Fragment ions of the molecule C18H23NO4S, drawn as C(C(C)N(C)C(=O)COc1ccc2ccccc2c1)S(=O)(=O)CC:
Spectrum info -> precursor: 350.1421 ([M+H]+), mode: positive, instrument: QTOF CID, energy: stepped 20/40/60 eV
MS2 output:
77.007	30 [C2H5OS+]
79.023	39 [C2H7OS+]
98.061	32 [C5H8NO+]
113.084	59 [C6H11NO+]
114.091	31 [C6H12NO+]
127.055	508 [C10H7+]
129.071	287 [C10H9+]
135.048	79 [C5H11O2S+]
157.066	320 [C11H9O+]
164.075	34 [C6H14NO2S+]
166.090	201 [C6H16NO2S+]
178.091	1000 [C7H16NO2S+]
185.060	36 [C12H9O2+]
206.085	97 [C8H16NO3S+]
256.134	134 [C16H18NO2+]
350.143	485 [C18H24NO4S+]
